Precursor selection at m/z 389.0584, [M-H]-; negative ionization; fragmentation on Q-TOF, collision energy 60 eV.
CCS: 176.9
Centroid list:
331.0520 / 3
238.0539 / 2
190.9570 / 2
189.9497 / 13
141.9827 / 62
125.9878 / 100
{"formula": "C15H19ClN2O6S", "smiles": "CNC(=O)C1CCCN(S(=O)(=O)c2ccc(OCC(=O)O)c(Cl)c2)C1"}
